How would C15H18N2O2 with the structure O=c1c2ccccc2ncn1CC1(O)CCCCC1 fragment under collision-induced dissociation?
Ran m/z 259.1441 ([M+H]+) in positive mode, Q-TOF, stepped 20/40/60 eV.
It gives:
77.039 (2.2) <C6H5+>
92.050 (6.9)
95.086 (2.7) <C7H11+>
102.034 (3.8)
104.050 (2.7)
120.046 (6.0)
129.046 (2.7) <C8H5N2+>
130.031 (9.1) <C8H4NO+>
147.057 (100.0) <C8H7N2O+>
148.040 (2.2)
259.145 (73.9) <C15H19N2O2+>
CCS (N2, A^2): 158.8
